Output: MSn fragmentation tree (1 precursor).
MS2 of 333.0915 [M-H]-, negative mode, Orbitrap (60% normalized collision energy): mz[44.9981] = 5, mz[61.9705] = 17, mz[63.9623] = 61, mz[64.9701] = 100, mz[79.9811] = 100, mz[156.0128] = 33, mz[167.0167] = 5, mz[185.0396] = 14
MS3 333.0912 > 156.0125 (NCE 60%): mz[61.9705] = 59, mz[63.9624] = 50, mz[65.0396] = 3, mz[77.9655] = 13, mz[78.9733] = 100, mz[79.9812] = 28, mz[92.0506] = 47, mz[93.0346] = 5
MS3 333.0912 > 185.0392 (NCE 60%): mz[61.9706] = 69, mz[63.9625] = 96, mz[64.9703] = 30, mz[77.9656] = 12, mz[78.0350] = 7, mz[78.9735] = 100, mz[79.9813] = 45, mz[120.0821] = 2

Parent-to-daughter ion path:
C16H17N2O4S- -(C10H11NO2)-> C6H6NO2S-
C16H17N2O4S- -(C9H8O2)-> C7H9N2O2S-
Based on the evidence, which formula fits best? C16H18N2O4S
Molecular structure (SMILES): CCc1ccc(S(=O)(=O)NC(C)c2cccnc2)cc1C(=O)O
